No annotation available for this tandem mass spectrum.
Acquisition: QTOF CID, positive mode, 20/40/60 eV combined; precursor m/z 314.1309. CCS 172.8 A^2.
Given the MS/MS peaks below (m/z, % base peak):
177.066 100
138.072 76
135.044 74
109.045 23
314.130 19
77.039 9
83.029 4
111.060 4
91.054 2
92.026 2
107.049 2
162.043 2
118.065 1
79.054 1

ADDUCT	[M+H]+
FORMULA	C17H16FN3O2
SMILES	COc1ccccc1-c1nnc(CNc2cccc(F)c2C)o1
